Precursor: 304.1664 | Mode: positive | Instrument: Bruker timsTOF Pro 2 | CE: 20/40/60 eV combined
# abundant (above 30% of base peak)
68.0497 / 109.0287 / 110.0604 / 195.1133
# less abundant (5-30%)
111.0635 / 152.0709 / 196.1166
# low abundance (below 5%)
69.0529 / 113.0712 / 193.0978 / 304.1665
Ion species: [M+H]+. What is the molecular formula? C16H21N3O3. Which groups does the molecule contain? amide; tertiary amine; piperazine; furan. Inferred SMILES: Cc1ccoc1C(=O)N1CCN(Cc2c(C)noc2C)CC1.
